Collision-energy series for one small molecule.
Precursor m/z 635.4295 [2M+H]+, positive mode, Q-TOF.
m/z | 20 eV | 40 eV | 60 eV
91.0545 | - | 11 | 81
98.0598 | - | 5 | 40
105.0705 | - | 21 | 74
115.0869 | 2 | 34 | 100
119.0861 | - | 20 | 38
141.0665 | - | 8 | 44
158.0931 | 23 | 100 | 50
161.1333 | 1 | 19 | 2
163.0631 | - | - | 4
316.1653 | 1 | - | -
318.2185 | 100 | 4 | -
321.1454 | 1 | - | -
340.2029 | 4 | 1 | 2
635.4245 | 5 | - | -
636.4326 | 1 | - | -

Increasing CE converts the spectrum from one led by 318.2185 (C18H28N3O2+) to one led by 115.0869 (C5H11N2O+).
Key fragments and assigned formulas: 318.2185 C18H28N3O2+; 161.1333 C12H17+; 158.0931 C6H12N3O2+; 141.0665 C6H9N2O2+; 115.0869 C5H11N2O+; 98.0598 C5H8NO+; 91.0545 C7H7+
Elemental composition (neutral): C18H27N3O2
Structure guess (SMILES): CCC(CC)C(NC(=O)NCC1CCC(=O)N1)c1ccccc1
